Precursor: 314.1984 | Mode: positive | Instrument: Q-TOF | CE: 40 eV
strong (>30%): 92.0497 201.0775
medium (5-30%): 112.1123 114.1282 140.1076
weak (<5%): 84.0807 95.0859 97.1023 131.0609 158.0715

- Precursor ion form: [M+H]+
- Molecular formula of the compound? C17H23N5O
- Resolved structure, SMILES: O=C(Nc1ccnn1Cc1ccccn1)N1CCCCCCC1
